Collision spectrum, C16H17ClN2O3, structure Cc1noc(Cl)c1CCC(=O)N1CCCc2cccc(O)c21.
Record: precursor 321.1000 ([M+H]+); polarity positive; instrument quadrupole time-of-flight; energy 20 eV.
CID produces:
strong (>30%): 150.092 285.124 321.101
medium (5-30%): 130.006 174.092 186.092 257.129
weak (<5%): 112.040 122.060 144.022 148.076 243.113
Collision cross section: 167.0
